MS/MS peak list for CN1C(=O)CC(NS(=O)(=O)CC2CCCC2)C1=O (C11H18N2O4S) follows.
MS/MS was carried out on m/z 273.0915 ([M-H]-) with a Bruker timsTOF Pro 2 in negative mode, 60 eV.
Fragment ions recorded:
# Strong (>30%)
77.978 78.973
# Medium (5-30%)
63.963 104.989 188.073
# Weak (<5%)
64.971 147.047
